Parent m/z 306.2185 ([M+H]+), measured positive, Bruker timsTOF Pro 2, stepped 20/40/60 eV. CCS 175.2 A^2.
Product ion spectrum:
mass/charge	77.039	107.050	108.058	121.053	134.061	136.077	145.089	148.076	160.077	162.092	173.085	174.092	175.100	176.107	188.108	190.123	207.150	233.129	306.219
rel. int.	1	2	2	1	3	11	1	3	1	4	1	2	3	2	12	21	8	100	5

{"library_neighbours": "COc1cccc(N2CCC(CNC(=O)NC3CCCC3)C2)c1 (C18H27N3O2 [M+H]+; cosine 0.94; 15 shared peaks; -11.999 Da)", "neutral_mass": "305.2103", "candidate_formulas": "C14H28FN3O3 (-0.8 ppm), C15H32NO3P (-2.5 ppm), C17H27N3O2 (+2.9 ppm), C12H25F2N7 (-8.9 ppm); 9 CHNOPSFCl formulas within 10 ppm", "formula": "C17H27N3O2", "fragments": "233.129 C13H17N2O2+; 207.150 C12H19N2O+; 190.123 C12H16NO+; 188.108 C12H14NO+; 175.100 C11H13NO+; 162.092 C10H12NO+; 136.077 C8H10NO+", "groups": "methoxy; aniline nitrogen; urea; benzene ring; pyrrolidine", "smiles": "c1c(OC)cccc1N1CCC(CNC(=O)NC(C)CC)C1"}
